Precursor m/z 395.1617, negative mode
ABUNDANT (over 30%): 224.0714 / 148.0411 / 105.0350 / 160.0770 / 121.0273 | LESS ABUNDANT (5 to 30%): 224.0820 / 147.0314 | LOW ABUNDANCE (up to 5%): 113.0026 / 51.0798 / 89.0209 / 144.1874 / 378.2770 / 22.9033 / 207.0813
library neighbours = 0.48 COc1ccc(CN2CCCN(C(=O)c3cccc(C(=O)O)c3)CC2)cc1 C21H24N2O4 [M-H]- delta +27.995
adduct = [M+HCOO]-
formula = C21H22N2O3
fragments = 224.0714 C14H10NO2-, 160.0770 C10H10NO-, 148.0411 C8H6NO2-, 105.0350 C7H5O-
name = N-cyclopropyl-3-(2,6-dimethyl-3,4-dihydro-2H-1,4-benzoxazine-4-carbonyl)benzamide
smiles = Cc1ccc2c(c1)N(C(=O)c1cccc(C(=O)NC3CC3)c1)CC(C)O2
instrument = Bruker timsTOF Pro 2
collision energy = 60 eV
ccs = 197.6
